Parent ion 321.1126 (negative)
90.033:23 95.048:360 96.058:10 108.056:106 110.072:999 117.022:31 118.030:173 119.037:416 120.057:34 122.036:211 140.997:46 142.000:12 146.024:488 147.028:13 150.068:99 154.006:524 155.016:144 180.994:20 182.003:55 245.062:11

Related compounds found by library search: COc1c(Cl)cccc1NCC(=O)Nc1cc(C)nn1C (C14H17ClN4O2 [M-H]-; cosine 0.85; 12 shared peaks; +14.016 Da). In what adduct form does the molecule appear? [M-H]-. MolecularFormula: C15H19ClN4O2. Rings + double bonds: 8. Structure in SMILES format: CCOc1c(Cl)cccc1NCC(=O)Nc1cc(C)nn1C. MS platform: Bruker timsTOF Pro 2. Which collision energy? 40 eV. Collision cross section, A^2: 180.9.
